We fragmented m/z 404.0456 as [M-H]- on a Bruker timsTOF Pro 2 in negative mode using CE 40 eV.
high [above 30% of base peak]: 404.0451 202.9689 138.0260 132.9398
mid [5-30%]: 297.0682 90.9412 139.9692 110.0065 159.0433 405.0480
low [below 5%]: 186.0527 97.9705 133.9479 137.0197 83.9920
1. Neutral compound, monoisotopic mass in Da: 405.0526
2. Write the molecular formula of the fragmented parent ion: C16H14ClF3N3O2S-
3. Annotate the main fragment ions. 202.9689 C6H4ClN2O2S-, 159.0433 C8H6F3-, 132.9398 C3ClNOS-
4. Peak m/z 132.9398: C3ClNOS-
5. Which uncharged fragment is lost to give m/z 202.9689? C10H10F3N
6. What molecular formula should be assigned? C16H15ClF3N3O2S
7. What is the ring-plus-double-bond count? 9
8. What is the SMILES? O=C(NC1CCN(Cc2ccc(C(F)(F)F)cc2)C1)c1snc(O)c1Cl
